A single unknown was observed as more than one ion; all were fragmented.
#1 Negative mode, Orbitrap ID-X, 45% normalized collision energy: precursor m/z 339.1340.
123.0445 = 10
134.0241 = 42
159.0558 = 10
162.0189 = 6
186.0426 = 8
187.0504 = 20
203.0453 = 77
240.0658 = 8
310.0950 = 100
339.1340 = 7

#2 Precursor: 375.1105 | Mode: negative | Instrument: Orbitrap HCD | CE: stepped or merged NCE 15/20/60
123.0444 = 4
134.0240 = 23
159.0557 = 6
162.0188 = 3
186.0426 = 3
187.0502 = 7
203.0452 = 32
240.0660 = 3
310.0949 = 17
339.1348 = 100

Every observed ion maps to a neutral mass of 340.1413 from 339.1340 as [M-H]-, 340.1411 from 375.1105 as [M+Cl]-.
- Suggest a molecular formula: C19H20N2O4
- Top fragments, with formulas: from the [M-H]- precursor, 310.0950 C17H14N2O4-; 203.0453 C10H7N2O3-; 187.0504 C10H7N2O2-; 159.0558 C9H7N2O-; 123.0445 C7H7O2-
- Putative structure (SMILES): CCOc1ccc(-c2n[nH]c(C)c2Oc2cccc(OC)c2)c(O)c1
